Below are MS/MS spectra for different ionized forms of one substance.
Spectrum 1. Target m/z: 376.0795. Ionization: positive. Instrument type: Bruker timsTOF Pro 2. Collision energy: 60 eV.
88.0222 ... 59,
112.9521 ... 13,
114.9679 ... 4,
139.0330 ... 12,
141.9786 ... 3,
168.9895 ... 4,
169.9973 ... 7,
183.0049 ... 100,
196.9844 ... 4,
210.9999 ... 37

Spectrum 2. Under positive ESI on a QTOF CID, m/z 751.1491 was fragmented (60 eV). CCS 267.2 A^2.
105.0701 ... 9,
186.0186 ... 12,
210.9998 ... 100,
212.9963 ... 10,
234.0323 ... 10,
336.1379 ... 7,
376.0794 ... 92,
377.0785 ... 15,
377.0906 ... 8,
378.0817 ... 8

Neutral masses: 375.0722 from 376.0795 as [M+H]+; 375.0709 from 751.1491 as [2M+H]+.
1. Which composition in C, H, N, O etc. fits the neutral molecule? C17H17N3O3S2
2. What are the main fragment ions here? from the [2M+H]+ precursor, 210.9998 C8H7N2OS2+, 105.0701 C8H9+
3. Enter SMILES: s1c(C(=O)Nc2ccc3c(c2)OCCCO3)cc2sc(N(C)C)nc12
